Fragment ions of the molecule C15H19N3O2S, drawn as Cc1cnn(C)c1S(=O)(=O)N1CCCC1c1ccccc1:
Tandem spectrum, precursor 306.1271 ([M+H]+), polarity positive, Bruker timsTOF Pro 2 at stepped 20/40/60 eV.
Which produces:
91.055; 21 / 97.077; 10 / 115.055; 6 / 116.063; 6 / 131.087; 19 / 159.023; 9 / 306.128; 100
